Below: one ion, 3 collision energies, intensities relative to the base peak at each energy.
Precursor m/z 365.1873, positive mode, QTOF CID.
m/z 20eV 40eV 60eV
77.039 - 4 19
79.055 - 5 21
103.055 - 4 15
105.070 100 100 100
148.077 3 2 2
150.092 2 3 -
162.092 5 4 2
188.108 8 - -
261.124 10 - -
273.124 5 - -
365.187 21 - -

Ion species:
[M+H]+
Main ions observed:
261.124 C14H17N2O3+; 105.070 C8H9+; 103.055 C8H7+; 79.055 C6H7+; 77.039 C6H5+
Formula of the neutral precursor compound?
C22H24N2O3
Which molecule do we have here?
5-(6-hydroxy-1,2,3,4-tetrahydroisoquinoline-2-carbonyl)-1-[(4-methylphenyl)methyl]pyrrolidin-2-one
Structure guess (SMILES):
Cc1ccc(CN2C(=O)CCC2C(=O)N2CCc3cc(O)ccc3C2)cc1
